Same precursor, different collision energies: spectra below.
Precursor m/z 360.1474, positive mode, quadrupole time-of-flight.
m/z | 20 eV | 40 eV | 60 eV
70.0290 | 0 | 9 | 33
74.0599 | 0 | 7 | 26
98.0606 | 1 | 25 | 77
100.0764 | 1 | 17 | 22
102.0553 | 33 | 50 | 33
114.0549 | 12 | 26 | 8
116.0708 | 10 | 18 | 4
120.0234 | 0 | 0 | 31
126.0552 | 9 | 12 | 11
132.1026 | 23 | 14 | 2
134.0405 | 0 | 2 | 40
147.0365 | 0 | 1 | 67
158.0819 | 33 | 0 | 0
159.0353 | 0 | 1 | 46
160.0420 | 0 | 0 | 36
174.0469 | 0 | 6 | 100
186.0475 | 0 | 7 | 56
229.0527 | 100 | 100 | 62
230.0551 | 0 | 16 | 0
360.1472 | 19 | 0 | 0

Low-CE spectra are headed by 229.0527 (C11H6FN4O+); high-CE spectra are headed by 174.0469 (C9H5FN3+).
Ion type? [M+H]+. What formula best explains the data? C17H18FN5O3. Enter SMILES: COCC1CN(C(=O)Nc2ccn(-c3cccc(F)c3C#N)n2)CCO1. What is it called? N-[1-(2-cyano-3-fluorophenyl)-1H-pyrazol-3-yl]-2-(methoxymethyl)morpholine-4-carboxamide.
